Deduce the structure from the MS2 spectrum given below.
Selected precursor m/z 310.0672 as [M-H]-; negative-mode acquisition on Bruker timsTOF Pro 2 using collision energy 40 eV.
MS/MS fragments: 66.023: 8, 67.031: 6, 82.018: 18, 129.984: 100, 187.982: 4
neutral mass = 311.0740
precursor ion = C13H13FN3O3S-
fragments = 187.982 C6H3FNO3S-, 129.984 C3H2N2O2S-
formula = C13H14FN3O3S
rdbe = 8
smiles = O=S(=O)(Nc1cc(F)ccc1OCC1CC1)c1cn[nH]c1
